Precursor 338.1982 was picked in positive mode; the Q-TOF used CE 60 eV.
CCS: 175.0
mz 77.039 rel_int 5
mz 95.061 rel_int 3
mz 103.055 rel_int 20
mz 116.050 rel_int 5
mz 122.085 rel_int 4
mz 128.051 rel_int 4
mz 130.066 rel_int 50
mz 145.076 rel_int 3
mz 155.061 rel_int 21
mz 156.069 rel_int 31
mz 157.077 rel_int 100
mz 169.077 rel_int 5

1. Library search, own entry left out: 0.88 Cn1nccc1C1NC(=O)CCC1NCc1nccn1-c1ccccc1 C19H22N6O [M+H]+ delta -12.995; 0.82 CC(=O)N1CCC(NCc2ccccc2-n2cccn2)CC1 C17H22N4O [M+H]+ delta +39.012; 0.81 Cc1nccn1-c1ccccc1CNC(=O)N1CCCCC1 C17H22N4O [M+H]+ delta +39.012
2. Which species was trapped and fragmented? [M+H]+
3. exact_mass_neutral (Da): 337.1903
4. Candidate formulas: C19H23N5O (+2.0 ppm), C15H28FNO6 (+2.5 ppm), C13H25F2N5O3 (-4.8 ppm), C14H29FN3O3P (-6.3 ppm), C17H33Cl2NO (-8.9 ppm); 23 CHNOPSFCl formulas within 10 ppm
5. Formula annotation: C19H23N5O
6. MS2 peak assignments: 157.077 C10H9N2+, 156.069 C10H8N2+, 155.061 C10H7N2+, 130.066 C9H8N+, 103.055 C8H7+
7. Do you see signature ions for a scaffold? 77.039 = phenyl
8. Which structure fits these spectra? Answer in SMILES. c1(CNCC2CCOC2c2ccnn2C)ccccc1-n1ccnc1
9. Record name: {[2-(1H-imidazol-1-yl)phenyl]methyl}({[(2R,3S)-2-(1-methyl-1H-pyrazol-5-yl)oxolan-3-yl]methyl})amine
